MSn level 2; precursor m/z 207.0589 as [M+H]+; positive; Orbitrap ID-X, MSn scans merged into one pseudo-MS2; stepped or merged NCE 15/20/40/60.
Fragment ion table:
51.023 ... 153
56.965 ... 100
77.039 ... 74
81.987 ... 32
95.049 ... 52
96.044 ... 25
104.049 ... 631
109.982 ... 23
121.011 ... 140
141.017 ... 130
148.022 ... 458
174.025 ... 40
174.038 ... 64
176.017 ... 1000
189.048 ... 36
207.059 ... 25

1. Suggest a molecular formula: C10H10N2OS
2. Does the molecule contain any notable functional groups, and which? amide, thiophene
3. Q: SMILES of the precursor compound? n1(-c2ccsc2C(=O)NC)cccc1
